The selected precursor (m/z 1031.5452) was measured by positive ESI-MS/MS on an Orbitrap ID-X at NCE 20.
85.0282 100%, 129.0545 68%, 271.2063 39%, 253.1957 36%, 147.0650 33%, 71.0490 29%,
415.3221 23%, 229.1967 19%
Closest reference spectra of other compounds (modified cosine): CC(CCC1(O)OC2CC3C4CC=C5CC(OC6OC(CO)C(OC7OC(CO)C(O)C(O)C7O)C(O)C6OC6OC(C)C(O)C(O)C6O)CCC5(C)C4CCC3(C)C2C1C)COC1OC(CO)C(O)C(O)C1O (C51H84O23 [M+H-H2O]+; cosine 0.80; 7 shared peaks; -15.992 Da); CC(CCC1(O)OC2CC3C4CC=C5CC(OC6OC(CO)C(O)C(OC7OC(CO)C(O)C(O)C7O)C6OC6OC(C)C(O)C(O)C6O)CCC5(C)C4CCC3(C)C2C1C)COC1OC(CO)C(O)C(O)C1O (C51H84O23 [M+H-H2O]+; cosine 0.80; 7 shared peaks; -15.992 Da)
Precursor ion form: [M+H]+
Monoisotopic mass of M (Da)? 1030.5349
MolecularFormula: C51H82O21
Which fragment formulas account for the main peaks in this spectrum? 147.0650 C6H11O4+; 129.0545 C6H9O3+; 85.0282 C4H5O2+; 71.0490 C4H7O+
What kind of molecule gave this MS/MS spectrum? Steroids and steroid derivatives / Steroidal glycosides
Natural-product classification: Terpenoids / Steroids / Furostane steroids
Enter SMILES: CC1=C(CCC(C)COC2OC(CO)C(O)C(O)C2O)OC2CC3C4CC=C5CC(OC6OC(CO)C(OC7OC(C)C(O)C(O)C7O)C(O)C6OC6OC(C)C(O)C(O)C6O)CCC5(C)C4CCC3(C)C12
Name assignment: Pseudoprotodioscin
Detected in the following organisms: Smilax china, Dioscorea panthaica and 9 more
